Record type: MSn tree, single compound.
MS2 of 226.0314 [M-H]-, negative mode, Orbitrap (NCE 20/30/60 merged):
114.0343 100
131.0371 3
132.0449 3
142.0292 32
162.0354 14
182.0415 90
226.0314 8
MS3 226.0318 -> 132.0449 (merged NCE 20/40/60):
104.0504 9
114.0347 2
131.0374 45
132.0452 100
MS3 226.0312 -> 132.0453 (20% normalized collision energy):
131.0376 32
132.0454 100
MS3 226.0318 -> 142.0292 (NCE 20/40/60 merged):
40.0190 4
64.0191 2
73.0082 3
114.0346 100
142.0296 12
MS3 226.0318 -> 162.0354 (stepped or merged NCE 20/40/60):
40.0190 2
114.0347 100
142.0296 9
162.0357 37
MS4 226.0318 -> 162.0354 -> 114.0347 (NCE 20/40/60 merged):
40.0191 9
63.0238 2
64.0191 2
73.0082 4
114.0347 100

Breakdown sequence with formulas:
C10H6F2NO3- -(C2F2O2)-> C8H6NO-
C10H6F2NO3- -(C2F2O2)-> C8H6NO-
C10H6F2NO3- -(CH2F2O2)-> C9H4NO-
C10H6F2NO3- -(CHFO2)-> C9H5FNO- -(CHFO)-> C8H4N-
- Write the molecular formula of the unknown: C10H7F2NO3
- Proposed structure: O=C(O)c1cc2c(OC(F)F)cccc2[nH]1
